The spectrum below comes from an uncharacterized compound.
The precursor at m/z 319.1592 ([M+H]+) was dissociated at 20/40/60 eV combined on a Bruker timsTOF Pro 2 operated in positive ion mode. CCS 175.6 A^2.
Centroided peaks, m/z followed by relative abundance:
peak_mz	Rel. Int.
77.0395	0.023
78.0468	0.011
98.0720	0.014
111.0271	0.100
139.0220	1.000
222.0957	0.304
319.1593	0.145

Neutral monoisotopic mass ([M+H]+): 319.1592 - 1.0073 = 318.1519 Da
Taking C16H22N4OS from the 33 candidates at 10 ppm (+1.5 ppm error, RDBE 8).
Diagnostic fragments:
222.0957 C12H16NOS+, loss of C4H7N3
139.0220 C7H7OS+, loss of C9H16N4
111.0271 C6H7S+, loss of C10H16N4O
Substructures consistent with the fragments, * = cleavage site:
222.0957 *C1CCCN(C(=O)c2cc(C)sc2C)C1
139.0220 *C(=O)c1cc(C)sc1C
111.0271 *c1cc(C)sc1C
It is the C16H22N4OS compound drawn as Cc1nc(C)n(C2CCCN(C(=O)c3cc(C)sc3C)C2)n1.
